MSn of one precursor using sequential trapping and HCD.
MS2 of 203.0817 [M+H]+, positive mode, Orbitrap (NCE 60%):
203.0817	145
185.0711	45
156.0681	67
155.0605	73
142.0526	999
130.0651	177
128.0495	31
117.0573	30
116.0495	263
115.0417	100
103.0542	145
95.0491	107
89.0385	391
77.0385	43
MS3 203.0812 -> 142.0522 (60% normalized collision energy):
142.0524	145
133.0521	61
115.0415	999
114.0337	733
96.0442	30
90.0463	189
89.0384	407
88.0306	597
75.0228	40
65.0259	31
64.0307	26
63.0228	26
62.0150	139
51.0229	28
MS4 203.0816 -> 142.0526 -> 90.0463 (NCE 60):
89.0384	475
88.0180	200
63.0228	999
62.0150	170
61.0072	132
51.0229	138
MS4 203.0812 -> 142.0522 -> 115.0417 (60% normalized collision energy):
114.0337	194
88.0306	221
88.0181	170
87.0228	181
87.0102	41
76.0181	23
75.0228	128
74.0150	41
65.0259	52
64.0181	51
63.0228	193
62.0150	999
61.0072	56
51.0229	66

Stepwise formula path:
C11H11N2O2+ -(C2H5O2)-> C9H6N2+ -(C2N2)-> C7H6+
C11H11N2O2+ -(C2H5O2)-> C9H6N2+ -(CHN)-> C8H5N+
1. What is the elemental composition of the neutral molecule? C11H10N2O2
2. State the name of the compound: 5-methyl-1-phenyl-1H-pyrazole-3-carboxylic acid
3. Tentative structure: c1ccccc1-n1nc(C(=O)O)cc1C
